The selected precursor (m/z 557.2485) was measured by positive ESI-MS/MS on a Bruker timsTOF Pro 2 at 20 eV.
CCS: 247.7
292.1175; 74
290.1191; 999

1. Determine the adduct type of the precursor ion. [2M+Na]+
2. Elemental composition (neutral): C14H21NO2S
3. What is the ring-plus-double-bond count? 5
